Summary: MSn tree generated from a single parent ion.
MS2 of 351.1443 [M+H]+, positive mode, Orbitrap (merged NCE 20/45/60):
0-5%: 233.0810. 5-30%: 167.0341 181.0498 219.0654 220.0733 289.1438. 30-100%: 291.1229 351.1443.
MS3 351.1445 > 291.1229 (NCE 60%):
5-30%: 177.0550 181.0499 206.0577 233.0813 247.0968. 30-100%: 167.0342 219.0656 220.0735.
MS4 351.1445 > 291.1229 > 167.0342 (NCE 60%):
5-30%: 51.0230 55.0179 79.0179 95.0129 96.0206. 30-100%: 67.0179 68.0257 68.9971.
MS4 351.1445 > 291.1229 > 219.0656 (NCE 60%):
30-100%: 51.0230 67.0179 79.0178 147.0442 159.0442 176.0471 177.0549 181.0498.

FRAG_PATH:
C18H23O7+ -(C2H4O2)-> C16H19O5+ -(C4H8O)-> C12H11O4+
- What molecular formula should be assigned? C18H22O7
- Proposed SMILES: COc1cc(OC)c2c(=O)cc(CC(O)CCCCC(=O)O)oc2c1
